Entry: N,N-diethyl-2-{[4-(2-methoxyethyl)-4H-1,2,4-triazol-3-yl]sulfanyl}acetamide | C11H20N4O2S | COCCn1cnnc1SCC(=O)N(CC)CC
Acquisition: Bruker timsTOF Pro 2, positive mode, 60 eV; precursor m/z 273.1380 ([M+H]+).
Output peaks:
86.007 | 100 C3H4NS+; 118.069 | 67 C5H12NS+; 72.081 | 63 C4H10N+; 118.033 | 28 C4H8NOS+; 90.038 | 23 C3H8NS+; 114.012 | 23 C3H4N3S+; 86.097 | 20 C5H12N+; 74.097 | 15 C4H12N+; 84.045 | 11 C4H6NO+; 70.041 | 9 C2H4N3+; 128.028 | 7 C4H6N3S+; 82.041 | 7 C3H4N3+
Collision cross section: 162.1
